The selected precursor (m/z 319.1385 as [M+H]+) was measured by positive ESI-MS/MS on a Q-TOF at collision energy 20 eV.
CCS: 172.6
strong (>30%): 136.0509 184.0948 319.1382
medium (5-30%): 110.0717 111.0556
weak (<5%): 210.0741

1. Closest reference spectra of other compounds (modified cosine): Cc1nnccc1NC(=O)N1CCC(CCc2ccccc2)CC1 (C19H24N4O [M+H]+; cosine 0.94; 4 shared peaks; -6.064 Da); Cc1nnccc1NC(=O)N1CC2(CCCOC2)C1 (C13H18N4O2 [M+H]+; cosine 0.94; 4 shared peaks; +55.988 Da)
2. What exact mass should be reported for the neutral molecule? 318.1304
3. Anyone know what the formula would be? C13H17F3N4O2
4. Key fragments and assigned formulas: 184.0948 C7H13F3NO+, 136.0509 C6H6N3O+, 110.0717 C5H8N3+
5. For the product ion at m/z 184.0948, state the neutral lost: C6H5N3O
6. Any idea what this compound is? 4-hydroxy-N-(2-methylpyrimidin-4-yl)-4-(trifluoromethyl)azepane-1-carboxamide
7. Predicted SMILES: Cc1nccc(NC(=O)N2CCCC(O)(C(F)(F)F)CC2)n1
